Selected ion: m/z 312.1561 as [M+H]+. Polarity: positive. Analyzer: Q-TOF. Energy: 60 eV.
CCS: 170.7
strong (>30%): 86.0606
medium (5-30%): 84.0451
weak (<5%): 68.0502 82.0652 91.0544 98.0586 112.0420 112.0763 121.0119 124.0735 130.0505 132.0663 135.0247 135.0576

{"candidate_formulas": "C14H21N3O5 (+2.3 ppm), C17H20F3NO (-2.8 ppm), C12H23F2N3O2S (+3.0 ppm), C15H22FN3OS (+6.6 ppm), C14H24ClF2NO2 (+7.9 ppm); 27 CHNOPSFCl formulas within 10 ppm", "formula": "C14H21N3O5", "precursor_ion": "C14H22N3O5+", "fragments": "132.0663 C5H10NO3+; 86.0606 C4H8NO+; 84.0451 C4H6NO+", "smiles": "CC(C)(C)c1noc(CCC(=O)N2CCOCC2C(=O)O)n1"}
